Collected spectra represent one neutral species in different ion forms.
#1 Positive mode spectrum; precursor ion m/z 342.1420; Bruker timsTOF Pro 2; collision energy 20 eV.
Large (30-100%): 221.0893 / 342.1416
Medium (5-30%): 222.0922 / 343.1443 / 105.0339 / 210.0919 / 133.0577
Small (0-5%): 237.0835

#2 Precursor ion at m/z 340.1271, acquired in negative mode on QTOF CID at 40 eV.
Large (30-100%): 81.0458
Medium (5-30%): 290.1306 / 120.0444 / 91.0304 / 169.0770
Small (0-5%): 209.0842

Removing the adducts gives 341.1347 from 342.1420 as [M+H]+; 341.1344 from 340.1271 as [M-H]-.
FORMULA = C19H17F2N3O
FRAGMENTS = from the [M-H]- precursor, 290.1306 C18H16N3O-; 169.0770 C11H9N2-; 120.0444 C7H6NO-; 91.0304 C5H3N2-; 81.0458 C4H5N2-
SMILES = O=C(NC(Cc1nccn1C(F)F)c1ccccc1)c1ccccc1
NAME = N-{2-[1-(difluoromethyl)-1H-imidazol-2-yl]-1-phenylethyl}benzamide
